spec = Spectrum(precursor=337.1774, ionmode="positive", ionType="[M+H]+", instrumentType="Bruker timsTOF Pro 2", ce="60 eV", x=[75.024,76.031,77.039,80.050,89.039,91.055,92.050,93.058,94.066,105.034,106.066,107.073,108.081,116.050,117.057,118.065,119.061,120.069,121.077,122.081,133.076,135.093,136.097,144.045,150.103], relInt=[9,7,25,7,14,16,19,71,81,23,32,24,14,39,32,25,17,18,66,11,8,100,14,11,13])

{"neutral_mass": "336.1699", "formula": "C18H20N6O", "precursor_ion": "C18H21N6O+", "diagnostic_ions": "105.034 = benzoyl, 77.039 = phenyl", "groups": "amide, benzene ring, pyridine", "smiles": "CN(Cc1ccc(N(C)C)nc1)C(=O)c1cccc(-n2ccnn2)c1"}
